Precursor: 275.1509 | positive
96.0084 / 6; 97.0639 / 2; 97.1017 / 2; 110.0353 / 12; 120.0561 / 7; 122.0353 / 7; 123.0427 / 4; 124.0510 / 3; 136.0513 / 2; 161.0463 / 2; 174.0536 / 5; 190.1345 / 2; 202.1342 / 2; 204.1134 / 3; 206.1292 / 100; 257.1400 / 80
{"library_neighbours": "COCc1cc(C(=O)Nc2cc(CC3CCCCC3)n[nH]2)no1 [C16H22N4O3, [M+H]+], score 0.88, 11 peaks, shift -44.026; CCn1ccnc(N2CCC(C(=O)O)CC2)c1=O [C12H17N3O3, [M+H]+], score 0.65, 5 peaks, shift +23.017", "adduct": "[M+H]+", "formula": "C14H18N4O2", "precursor_ion": "C14H19N4O2+", "fragments": "257.1400 C14H17N4O+; 206.1292 C11H16N3O+; 122.0353 C5H4N3O+; 120.0561 C6H6N3+; 110.0353 C4H4N3O+", "rdbe": "8", "smiles": "O=C(Nc1cc(CC2CCCCC2)n[nH]1)c1ccon1", "name": "N-[3-(cyclohexylmethyl)-1H-pyrazol-5-yl]-1,2-oxazole-3-carboxamide", "instrument": "Bruker timsTOF Pro 2", "collision_energy": "40 eV", "ccs": "170.2"}
